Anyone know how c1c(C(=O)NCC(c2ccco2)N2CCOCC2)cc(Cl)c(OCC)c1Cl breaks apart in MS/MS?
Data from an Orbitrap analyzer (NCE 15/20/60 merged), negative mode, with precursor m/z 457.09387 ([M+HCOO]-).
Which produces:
strong (>30%): 44.99766 160.95605 411.08837
medium (5-30%): 215.96175
weak (<5%): 182.00127
